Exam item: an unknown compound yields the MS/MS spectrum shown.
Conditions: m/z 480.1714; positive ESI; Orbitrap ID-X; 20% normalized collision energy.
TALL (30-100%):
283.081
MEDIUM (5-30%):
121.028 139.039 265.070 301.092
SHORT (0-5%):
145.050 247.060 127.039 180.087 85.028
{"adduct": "[M+NH4]+", "neutral_mass": "462.1373", "precursor_ion": "C19H30NO13+", "formula": "C19H26O13", "groups": "ester, phenol, alcohol, glycoside, benzene ring", "smiles": "O=C(OCC1OC(OC2(CO)OC(CO)C(O)C2O)C(O)C(O)C1O)c1ccc(O)cc1"}
